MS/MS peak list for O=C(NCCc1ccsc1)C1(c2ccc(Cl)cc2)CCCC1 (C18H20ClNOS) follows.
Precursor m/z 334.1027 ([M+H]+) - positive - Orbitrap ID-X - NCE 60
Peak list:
{"ms2": {"67.054": [11, "C5H7+"], "111.026": [26, "C6H7S+"], "125.015": [100, "C7H6Cl+"], "179.062": [15, "C11H12Cl+"]}}
